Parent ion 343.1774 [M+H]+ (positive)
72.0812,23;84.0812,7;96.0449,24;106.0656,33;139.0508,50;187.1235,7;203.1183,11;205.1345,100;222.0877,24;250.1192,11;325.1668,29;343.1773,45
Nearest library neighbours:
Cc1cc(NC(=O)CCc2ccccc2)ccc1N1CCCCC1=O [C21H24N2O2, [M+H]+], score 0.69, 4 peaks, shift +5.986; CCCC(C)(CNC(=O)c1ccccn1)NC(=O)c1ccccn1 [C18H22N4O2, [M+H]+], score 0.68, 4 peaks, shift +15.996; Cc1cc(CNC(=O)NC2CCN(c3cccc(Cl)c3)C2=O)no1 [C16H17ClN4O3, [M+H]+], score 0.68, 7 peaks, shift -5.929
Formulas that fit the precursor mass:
C18H22N4O3 (+2.7 ppm), C16H19FN8 (-4.5 ppm), C13H23ClN8O (+5.2 ppm), C13H28F2N4S2 (-6.5 ppm), C16H32Cl2O3 (-8.0 ppm); 47 CHNOPSFCl formulas within 10 ppm
Elemental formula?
C18H22N4O3
Deduce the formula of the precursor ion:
C18H23N4O3+
Neutral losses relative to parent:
H2O (water) to 325.1668
Which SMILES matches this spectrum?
CCN(C(=O)NCc1cc(C)on1)C1CCN(c2ccccc2)C1=O
Which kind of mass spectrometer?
Bruker timsTOF Pro 2
Which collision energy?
stepped 20/40/60 eV
CCS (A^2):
177.8
